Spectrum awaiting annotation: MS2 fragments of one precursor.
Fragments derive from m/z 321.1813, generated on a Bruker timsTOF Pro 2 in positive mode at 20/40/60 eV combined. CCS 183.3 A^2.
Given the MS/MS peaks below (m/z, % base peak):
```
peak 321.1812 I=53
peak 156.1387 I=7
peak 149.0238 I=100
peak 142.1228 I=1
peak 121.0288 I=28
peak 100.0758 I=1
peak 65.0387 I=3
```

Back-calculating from [M+H]+, 321.1813 - 1.0073 yields a neutral mass of 320.1740 Da.
Formula: C17H24N2O4, +1.3 ppm, RDBE 7 (one of 26 candidates at 10 ppm).
The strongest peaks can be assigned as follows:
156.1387 C9H18NO+, loss of C8H7NO3
149.0238 C8H5O3+, loss of C9H20N2O
121.0288 C7H5O2+, loss of C10H20N2O2
65.0387 C5H5+, loss of C12H20N2O4
Likely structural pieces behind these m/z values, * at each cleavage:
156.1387 *CC1CN(CC(C)C)CCO1
149.0238 *C(=O)c1ccc2c(c1)OCO2
121.0288 *c1ccc2c(c1)OCO2
The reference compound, CC(C)CN1CCOC(CNC(=O)c2ccc3c(c2)OCO3)C1, has the formula C17H24N2O4.
